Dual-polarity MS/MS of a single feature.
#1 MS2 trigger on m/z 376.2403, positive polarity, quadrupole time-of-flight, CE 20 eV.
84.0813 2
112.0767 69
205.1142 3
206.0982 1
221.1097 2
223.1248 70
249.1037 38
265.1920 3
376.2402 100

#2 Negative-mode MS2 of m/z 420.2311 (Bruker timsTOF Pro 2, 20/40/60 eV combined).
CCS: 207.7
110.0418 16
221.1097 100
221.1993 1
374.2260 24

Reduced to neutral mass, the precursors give 375.2330 from 376.2403 as [M+H]+, 375.2329 from 420.2311 as [M+HCOO]-.
1. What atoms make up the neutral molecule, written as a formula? C21H30FN3O2
2. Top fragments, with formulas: from the [M+HCOO]- precursor, 374.2260 C21H29FN3O2-, 221.1097 C12H14FN2O-, 110.0418 C6H5FN-
3. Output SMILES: CC1CCC(CNC(=O)N2CCC(C(=O)Nc3cccc(F)c3)CC2)CC1
